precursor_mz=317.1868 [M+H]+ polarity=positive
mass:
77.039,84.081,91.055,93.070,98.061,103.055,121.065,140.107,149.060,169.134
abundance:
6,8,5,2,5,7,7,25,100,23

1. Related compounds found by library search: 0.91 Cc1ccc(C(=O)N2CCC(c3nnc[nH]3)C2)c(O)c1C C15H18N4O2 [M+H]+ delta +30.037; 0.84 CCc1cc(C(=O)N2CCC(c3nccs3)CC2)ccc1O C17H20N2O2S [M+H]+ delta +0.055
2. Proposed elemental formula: C18H24N2O3
3. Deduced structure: CCc1cc(C(=O)N2CCC(C(=O)N3CCCC3)C2)ccc1O
4. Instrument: Bruker timsTOF Pro 2
5. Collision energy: 40 eV
6. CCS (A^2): 179.3
